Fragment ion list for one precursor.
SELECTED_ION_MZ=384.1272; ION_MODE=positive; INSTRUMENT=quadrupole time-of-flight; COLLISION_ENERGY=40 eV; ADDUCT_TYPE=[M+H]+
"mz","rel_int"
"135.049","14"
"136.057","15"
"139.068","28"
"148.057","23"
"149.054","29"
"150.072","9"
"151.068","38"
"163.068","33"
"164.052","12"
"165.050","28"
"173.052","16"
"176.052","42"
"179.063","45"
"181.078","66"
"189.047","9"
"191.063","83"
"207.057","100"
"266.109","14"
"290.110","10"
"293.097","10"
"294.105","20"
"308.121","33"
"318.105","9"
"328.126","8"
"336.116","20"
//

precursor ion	C19H16F2N5O2+
formula	C19H15F2N5O2
smiles	Cc1cc(F)ccc1-n1cc(C(=O)Nc2cc3c(cc2F)NC(=O)CC3)nn1
name	1-(4-fluoro-2-methylphenyl)-N-(7-fluoro-2-oxo-1,2,3,4-tetrahydroquinolin-6-yl)-1H-1,2,3-triazole-4-carboxamide
